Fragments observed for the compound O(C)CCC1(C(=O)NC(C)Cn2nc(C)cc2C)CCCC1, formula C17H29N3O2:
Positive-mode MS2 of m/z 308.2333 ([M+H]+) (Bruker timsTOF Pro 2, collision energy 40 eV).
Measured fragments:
95.086 100 C7H11+ / 180.139 17 C11H18NO+ / 137.108 10 C8H13N2+ / 152.144 7 C10H18N+ / 212.165 7 C12H22NO2+
67.055 6 C5H7+ / 122.097 5 C8H12N+ / 93.070 4 C7H9+ / 127.112 4 C8H15O+ / 154.123 2 C9H16NO+
